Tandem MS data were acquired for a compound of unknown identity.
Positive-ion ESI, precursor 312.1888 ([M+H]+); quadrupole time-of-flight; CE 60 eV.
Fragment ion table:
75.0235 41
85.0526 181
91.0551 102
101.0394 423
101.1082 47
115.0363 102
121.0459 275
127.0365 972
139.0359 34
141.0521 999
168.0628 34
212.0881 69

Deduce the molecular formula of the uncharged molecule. C16H23F2N3O. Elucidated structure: CN1CCN(CCNC(=O)CCc2cccc(F)c2F)CC1.
